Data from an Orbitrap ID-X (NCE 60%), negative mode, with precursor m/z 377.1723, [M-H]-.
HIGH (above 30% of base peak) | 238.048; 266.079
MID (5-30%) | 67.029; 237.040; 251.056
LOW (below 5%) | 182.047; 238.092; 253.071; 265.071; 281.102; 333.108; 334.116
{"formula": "C20H22N6O2", "fragments": "281.102 C15H13N4O2-, 266.079 C14H10N4O2-, 253.071 C13H9N4O2-, 251.056 C13H7N4O2-, 67.029 C3H3N2-", "smiles": "CCn1nccc1C(=O)Nc1cc(-c2cc3c(OC)cccc3n2CC)[nH]n1", "name": "1-ethyl-N-[3-(1-ethyl-4-methoxy-1H-indol-2-yl)-1H-pyrazol-5-yl]-1H-pyrazole-5-carboxamide"}
